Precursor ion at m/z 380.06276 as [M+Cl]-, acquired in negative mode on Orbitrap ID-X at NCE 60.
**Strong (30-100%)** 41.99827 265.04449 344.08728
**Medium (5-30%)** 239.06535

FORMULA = C20H15N3OS
SMILES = Cc1ccc2nc(-c3ccc(NC(=O)c4cccnc4)cc3)sc2c1
NAME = N-[4-(6-methyl-1,3-benzothiazol-2-yl)phenyl]pyridine-3-carboxamide
